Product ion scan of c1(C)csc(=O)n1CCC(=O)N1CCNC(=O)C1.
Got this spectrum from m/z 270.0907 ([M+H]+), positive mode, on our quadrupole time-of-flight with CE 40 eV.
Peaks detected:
170.0280, 15
155.0826, 8
136.0620, 3
128.0165, 11
127.0869, 6
116.0171, 100
101.0727, 6
100.0223, 12
99.0558, 7
98.0605, 39
73.0114, 3
